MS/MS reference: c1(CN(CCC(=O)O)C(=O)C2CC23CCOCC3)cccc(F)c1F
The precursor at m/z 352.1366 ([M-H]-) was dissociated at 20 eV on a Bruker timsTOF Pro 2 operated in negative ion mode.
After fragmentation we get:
  pk 120.0259 28 = C7H3FN-
  pk 243.0818 2
  pk 260.1101 12
  pk 280.1157 100 = C15H16F2NO2-
  pk 352.1377 66 = C18H20F2NO4-
